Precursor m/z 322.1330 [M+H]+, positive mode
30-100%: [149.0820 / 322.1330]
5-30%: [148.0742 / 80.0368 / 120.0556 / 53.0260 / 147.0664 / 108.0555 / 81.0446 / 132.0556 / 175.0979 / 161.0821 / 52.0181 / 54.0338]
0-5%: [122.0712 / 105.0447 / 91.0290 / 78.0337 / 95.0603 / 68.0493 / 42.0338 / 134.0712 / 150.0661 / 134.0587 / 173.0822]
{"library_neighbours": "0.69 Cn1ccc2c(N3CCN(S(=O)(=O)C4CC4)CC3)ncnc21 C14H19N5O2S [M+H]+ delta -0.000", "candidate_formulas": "C14H19N5O2S (-0.7 ppm), C12H21FN3O4P (+1.1 ppm), C14H16F5N3 (-2.2 ppm); 22 CHNOPSFCl formulas within 5 ppm", "formula": "C14H19N5O2S", "fragments": "149.0820 C7H9N4+, 148.0742 C7H8N4+, 120.0556 C6H6N3+", "smiles": "Cc1cc2c(N3CCN(S(=O)(=O)C4CC4)CC3)nccn2n1", "instrument": "Orbitrap ID-X, MSn scans merged into one pseudo-MS2", "collision_energy": "stepped or merged NCE 20/40/45/60"}
